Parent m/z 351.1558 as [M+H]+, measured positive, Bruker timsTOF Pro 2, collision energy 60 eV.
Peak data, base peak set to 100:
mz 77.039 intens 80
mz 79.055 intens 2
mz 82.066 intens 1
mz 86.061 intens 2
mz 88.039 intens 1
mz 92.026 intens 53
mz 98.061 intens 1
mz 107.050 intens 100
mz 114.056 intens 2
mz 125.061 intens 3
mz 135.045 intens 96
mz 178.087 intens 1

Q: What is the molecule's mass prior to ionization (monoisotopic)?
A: 350.1478
Q: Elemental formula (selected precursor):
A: C17H23N2O6+
Q: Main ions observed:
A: 135.045 C8H7O2+, 125.061 C7H9O2+, 107.050 C7H7O+, 92.026 C6H4O+, 77.039 C6H5+
Q: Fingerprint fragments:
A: 135.045 = methylenedioxybenzyl or methoxybenzoyl; 77.039 = phenyl
Q: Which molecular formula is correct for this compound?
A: C17H22N2O6
Q: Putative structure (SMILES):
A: COc1cccc(C(=O)N2CCOC(CN(CC(=O)O)C(C)=O)C2)c1
